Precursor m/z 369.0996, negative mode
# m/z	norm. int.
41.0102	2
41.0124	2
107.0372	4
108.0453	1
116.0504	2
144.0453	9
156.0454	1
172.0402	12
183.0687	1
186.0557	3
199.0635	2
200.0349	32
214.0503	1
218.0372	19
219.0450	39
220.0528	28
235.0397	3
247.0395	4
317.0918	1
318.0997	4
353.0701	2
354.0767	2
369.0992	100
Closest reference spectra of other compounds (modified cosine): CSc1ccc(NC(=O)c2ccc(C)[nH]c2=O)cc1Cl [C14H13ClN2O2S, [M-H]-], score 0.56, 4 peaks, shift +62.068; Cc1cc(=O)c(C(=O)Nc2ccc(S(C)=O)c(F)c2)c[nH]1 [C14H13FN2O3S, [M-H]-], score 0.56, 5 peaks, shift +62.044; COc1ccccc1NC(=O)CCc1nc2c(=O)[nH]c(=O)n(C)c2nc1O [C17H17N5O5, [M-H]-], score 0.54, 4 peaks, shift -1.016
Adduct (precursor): [M-H]-
Neutral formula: C20H19ClN2O3
What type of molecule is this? Benzene and substituted derivatives / Anilides
Groups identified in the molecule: amide; ketone; methoxy; aniline nitrogen; benzene ring; aryl chloride
Give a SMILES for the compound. COc1ccc(NC(=O)c2ccc(NC3=C(C)C(=O)CC3)c(Cl)c2)cc1
MS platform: Orbitrap ID-X, MSn scans merged into one pseudo-MS2
Collision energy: merged NCE 20/40/45/60
